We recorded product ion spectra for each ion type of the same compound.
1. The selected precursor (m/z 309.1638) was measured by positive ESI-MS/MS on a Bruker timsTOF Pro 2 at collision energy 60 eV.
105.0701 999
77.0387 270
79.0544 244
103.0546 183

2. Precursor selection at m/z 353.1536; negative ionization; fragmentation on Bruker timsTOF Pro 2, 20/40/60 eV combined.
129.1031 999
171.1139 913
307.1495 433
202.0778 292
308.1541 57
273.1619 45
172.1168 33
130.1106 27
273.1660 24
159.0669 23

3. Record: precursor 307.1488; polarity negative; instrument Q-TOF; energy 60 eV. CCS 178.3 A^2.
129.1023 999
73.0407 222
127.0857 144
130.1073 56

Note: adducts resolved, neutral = 308.1565 from 309.1638 as [M+H]+, 308.1554 from 353.1536 as [M+HCOO]-, 308.1561 from 307.1488 as [M-H]-.
FORMULA	C16H24N2O2S
FRAGMENTS	from the [M+HCOO]- precursor, 307.1495 C16H23N2O2S-; 202.0778 C8H14N2O2S-; 171.1139 C8H15N2O2-; 129.1031 C6H13N2O-
SMILES	C(=O)(CNC(=O)CSCc1cccc(C)c1)NC(C)(C)C
